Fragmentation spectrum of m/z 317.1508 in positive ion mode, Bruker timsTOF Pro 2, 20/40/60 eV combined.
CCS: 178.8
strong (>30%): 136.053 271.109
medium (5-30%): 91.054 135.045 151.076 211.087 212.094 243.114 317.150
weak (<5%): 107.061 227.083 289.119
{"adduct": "[M+H]+", "neutral_mass": "316.1423", "precursor_ion": "C17H21N2O4+", "fragments": "271.109 C15H15N2O3+; 151.076 C9H11O2+; 136.053 C8H8O2+", "neutral_losses": "C2H6O (ethanol) to 271.109", "diagnostic_ions": "91.054 = benzyl/tropylium", "formula": "C17H20N2O4", "rdbe": "9", "groups": "ester; methoxy; aniline nitrogen; benzene ring; pyridine", "smiles": "CCOC(=O)c1ccc(NCc2cccc(OC)c2OC)cn1", "name": "ethyl 5-{[(2,3-dimethoxyphenyl)methyl]amino}pyridine-2-carboxylate"}
